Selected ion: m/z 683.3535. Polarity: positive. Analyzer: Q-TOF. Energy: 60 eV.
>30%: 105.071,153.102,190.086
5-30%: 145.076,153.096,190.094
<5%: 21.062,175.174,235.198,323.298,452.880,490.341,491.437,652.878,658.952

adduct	[2M+H]+
formula	C19H23N3O3
smiles	CC(NCc1noc2c1CCCC2)c1cccc(N2CCOC2=O)c1
